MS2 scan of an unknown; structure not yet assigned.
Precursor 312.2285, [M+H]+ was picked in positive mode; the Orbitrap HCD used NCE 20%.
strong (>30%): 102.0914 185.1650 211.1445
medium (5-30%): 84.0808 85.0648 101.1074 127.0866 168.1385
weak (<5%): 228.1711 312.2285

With [M+H]+ as the ion type, we get M = 312.2285 - 1.0073 = 311.2212.
Within 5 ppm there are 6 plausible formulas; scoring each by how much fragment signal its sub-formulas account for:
C16H29N3O3 +1.1 ppm, 100%
C9H29N9OS -1.1 ppm, 52%
C13H30FN3O4 -2.6 ppm, 27%
C10H30N7O2P +4.4 ppm, 90%
C10H30N7O2P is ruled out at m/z 228.1711, a fragment that C16H29N3O3 explains as C11H22N3O2+.
Taking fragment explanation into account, C16H29N3O3 ranks highest (+1.1 ppm; RDBE 4).
Proposed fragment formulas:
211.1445 C11H19N2O2+, loss of C5H11NO
185.1650 C10H21N2O+, loss of C6H9NO2
168.1385 C10H18NO+, loss of C6H12N2O2
127.0866 C6H11N2O+, loss of C10H19NO2
102.0914 C5H12NO+, loss of C11H18N2O2
101.1074 C5H13N2+, loss of C11H17NO3
84.0808 C5H10N+, loss of C11H20N2O3; tetrahydropyridinium (piperidine type)
Substructures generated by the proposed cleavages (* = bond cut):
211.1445 *C(=O)NC1CCN(C(=O)CC(C)C)CC1
185.1650 *NC1CCN(C(=O)CC(C)C)CC1
168.1385 *C1CCN(C(=O)CC(C)C)CC1
102.0914 *NC1CCOCC1
So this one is 3-[1-(3-methylbutanoyl)piperidin-4-yl]-1-(oxan-4-yl)urea, C16H29N3O3, with SMILES CC(C)CC(=O)N1CCC(NC(=O)NC2CCOCC2)CC1.
